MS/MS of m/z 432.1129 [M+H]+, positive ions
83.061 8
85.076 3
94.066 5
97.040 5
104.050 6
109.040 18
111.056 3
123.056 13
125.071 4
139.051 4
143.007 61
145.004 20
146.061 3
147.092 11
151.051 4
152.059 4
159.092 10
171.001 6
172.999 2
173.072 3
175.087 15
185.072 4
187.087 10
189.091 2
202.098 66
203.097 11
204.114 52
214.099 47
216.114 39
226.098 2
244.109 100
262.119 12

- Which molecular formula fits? C21H19ClFN3O4
- Assign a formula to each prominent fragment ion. 262.119 C13H16N3O3+, 187.087 C11H11N2O+, 159.092 C10H11N2+, 143.007 C7H5ClF+, 109.040 C5H5N2O+
- Structure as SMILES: c1cccc(-n2c(=O)c(NC(=O)COC(=O)Cc3c(F)cccc3Cl)c(C)n2C)c1
- Which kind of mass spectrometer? Bruker timsTOF Pro 2
- CE: 40 eV
- CCS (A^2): 198.8
